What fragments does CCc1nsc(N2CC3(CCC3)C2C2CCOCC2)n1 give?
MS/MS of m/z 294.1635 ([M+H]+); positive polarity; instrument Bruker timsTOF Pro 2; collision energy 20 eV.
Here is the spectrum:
81.070:2[C6H9+] 83.049:5[C5H7O+] 91.055:2[C7H7+] 93.070:4[C7H9+] 95.086:2[C7H11+] 105.071:3[C8H9+] 119.086:5[C9H11+] 121.102:11[C9H13+] 130.044:23[C4H8N3S+] 135.118:2[C10H15+] 142.044:100[C5H8N3S+] 147.118:5[C11H15+] 156.060:2[C6H10N3S+] 165.128:3[C11H17O+] 239.122:4 276.153:3[C15H22N3S+] 294.164:83[C15H24N3OS+]
CCS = 166.2
